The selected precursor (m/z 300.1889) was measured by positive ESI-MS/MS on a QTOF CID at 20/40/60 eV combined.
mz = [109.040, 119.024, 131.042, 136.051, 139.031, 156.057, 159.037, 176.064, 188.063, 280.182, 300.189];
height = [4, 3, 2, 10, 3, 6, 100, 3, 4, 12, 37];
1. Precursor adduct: [M+H]+
2. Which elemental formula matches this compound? C15H23F2N3O
3. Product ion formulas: 280.182 C15H23FN3O+; 159.037 C6H5F2N2O+; 136.051 C6H6N3O+
4. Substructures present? amide, piperidine, pyrazole
5. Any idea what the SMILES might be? Cn1ncc(C(=O)N2CC(C)(C)CCC2(C)C)c1C(F)F
